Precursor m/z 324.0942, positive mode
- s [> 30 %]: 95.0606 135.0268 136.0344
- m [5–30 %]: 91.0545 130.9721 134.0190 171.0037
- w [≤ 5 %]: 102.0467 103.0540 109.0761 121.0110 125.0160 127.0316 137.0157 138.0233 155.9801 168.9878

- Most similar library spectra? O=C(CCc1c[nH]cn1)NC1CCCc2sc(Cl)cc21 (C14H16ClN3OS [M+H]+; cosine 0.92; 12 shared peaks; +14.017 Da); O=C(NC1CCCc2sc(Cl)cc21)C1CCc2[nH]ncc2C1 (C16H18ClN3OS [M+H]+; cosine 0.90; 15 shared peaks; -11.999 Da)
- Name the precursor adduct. [M+H]+
- Molecule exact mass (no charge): 323.0859
- What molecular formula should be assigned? C15H18ClN3OS
- Groups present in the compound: amide; thiophene; pyrazole; aryl chloride
- Name: N-(2-chloro-4,5,6,7-tetrahydro-1-benzothiophen-4-yl)-3-(1-methyl-1H-pyrazol-4-yl)propanamide
- Predicted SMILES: s1c(Cl)cc2c1CCCC2NC(=O)CCc1cnn(C)c1
- Instrument: Bruker timsTOF Pro 2
- Collision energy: 60 eV
- Collision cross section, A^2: 169.9
